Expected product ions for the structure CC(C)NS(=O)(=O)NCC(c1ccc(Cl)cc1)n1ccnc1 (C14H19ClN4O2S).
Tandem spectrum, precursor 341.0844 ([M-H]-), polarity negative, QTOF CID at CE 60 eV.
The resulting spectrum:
78.973|100 HNO2S-
87.025|2 C7H3-
94.991|31
95.062|15 C5H7N2-
111.001|51 C6H4Cl-
121.008|11 C2H5N2O2S-
149.095|3
183.015|20
194.102|2
